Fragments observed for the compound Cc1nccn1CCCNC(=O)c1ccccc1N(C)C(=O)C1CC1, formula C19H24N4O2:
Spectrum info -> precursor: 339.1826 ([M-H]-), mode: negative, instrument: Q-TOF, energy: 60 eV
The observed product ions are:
77.039:13 81.046:100 85.029:9 92.049:2 106.066:84 116.050:8 158.061:11
